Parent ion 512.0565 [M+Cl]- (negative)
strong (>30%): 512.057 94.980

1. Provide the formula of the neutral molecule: C21H15F4N5O2S
2. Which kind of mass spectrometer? Orbitrap ID-X
3. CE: stepped or merged NCE 15/20/60
